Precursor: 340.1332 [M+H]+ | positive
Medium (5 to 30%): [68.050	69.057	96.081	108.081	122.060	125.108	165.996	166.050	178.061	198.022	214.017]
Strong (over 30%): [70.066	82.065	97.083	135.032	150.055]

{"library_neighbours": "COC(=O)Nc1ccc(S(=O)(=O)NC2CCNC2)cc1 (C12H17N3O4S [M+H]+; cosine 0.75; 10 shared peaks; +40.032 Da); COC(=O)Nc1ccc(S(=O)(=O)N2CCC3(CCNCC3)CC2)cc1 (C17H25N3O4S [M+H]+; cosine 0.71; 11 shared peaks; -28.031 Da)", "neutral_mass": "339.1253", "candidate_formulas": "C15H21N3O4S (+1.9 ppm), C18H20F3NS (-2.7 ppm), C11H20F2N5O3P (-3.7 ppm), C13H18FN7OS (-5.4 ppm), C14H24F2NO2PS (+7.6 ppm); 59 CHNOPSFCl formulas within 10 ppm", "formula": "C15H21N3O4S", "smiles": "COC(=O)Nc1ccc(S(=O)(=O)N(C2CC2)C2CCNC2)cc1", "instrument": "Bruker timsTOF Pro 2", "collision_energy": "40 eV", "ccs": "182.3"}
